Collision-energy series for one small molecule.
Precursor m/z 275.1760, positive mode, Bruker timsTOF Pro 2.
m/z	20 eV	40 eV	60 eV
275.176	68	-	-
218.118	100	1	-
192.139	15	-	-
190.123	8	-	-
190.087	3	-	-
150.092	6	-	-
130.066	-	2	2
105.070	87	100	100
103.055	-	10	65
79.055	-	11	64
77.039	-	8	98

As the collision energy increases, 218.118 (C13H16NO2+) gives way to 105.070 (C8H9+) as the dominant ion.
- How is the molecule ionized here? [M+H]+
- Annotate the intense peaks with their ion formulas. 218.118 C13H16NO2+; 192.139 C12H18NO+; 105.070 C8H9+; 103.055 C8H7+; 79.055 C6H7+; 77.039 C6H5+
- Give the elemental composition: C16H22N2O2
- Can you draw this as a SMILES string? O=C(NC1CC1)N(CCc1ccccc1)C1CCOC1
- Name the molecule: 3-cyclopropyl-1-(oxolan-3-yl)-1-(2-phenylethyl)urea
